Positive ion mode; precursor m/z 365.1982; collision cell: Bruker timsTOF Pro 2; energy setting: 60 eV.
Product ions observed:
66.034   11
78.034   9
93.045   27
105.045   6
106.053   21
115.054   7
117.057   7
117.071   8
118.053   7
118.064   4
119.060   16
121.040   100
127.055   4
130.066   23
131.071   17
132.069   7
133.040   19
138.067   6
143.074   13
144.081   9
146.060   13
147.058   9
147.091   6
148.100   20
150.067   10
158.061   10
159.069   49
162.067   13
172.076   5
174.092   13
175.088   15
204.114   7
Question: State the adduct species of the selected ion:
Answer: [M+H]+
Question: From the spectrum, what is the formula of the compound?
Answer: C21H24N4O2
Question: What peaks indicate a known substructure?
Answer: 130.066 = indolylmethyl (quinolinium)
Question: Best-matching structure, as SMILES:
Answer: COc1cccc2[nH]cc(CCNC(=O)c3ccc(NCC4CC4)nc3)c12
